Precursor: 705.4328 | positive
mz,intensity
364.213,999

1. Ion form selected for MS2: [2M+Na]+
2. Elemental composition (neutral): C19H27N5O
3. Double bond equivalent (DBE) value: 9
4. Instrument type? Bruker timsTOF Pro 2
5. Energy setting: 40 eV
6. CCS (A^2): 267.6
